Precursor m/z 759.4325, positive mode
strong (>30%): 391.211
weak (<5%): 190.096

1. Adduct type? [2M+Na]+
2. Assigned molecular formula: C21H28N4O2
3. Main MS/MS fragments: 391.211 C21H28N4NaO2+
4. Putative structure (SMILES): Cc1noc(C2CCN(C(=O)NC3CCc4ccc(C(C)C)cc43)CC2)n1
5. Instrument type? Bruker timsTOF Pro 2
6. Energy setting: 60 eV
7. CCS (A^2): 269.7
